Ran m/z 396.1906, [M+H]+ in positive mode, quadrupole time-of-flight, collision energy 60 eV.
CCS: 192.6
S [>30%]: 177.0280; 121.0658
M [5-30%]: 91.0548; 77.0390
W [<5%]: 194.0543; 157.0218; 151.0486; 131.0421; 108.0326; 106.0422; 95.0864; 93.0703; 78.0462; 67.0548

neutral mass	395.1821
precursor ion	C20H25F3N3O2+
fragments	177.0280 C6H4F3N2O+; 151.0486 C5H6F3N2+; 95.0864 C7H11+; 77.0390 C6H5+
diagnostic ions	77.0390 = phenyl
formula	C20H24F3N3O2
rdbe	9
groups	amide; methoxy; benzene ring; pyrazole; trifluoromethyl
smiles	c1nn(CC(F)(F)F)cc1C(=O)NCC1(c2ccc(OC)cc2)CCCCC1
